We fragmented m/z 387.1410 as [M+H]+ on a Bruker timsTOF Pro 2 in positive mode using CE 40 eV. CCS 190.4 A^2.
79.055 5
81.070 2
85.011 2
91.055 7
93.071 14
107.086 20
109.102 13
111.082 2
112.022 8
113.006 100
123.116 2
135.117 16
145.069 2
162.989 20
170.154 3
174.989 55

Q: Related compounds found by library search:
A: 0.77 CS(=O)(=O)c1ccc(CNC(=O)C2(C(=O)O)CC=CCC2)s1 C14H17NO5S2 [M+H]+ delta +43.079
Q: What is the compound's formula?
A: C17H26N2O4S2
Q: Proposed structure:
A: CS(=O)(=O)c1ccc(CNC(=O)NC2CCC3(CCOCC3)CC2)s1
